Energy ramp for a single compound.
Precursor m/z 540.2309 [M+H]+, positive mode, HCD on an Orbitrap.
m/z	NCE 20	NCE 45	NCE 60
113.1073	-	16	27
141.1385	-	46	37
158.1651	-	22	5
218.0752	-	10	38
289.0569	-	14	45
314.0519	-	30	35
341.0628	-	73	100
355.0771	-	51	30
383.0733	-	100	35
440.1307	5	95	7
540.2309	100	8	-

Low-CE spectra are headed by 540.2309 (C27H35ClN7OS+); high-CE spectra are headed by 341.0628 (C17H14ClN4S+).
Fragments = 440.1307 C22H23ClN5OS+; 383.0733 C19H16ClN4OS+; 355.0771 C18H16ClN4S+; 341.0628 C17H14ClN4S+; 314.0519 C16H13ClN3S+; 289.0569 C15H14ClN2S+; 218.0752 C11H12N3S+; 158.1651 C8H20N3+
Formula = C27H34ClN7OS
Smiles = c1cc(Cl)ccc1C1=NC(CC(=O)NCCCN2CCN(C)CC2)c2nnc(C)n2-c2sc(C)c(C)c21
Name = JQ-35, (S)-
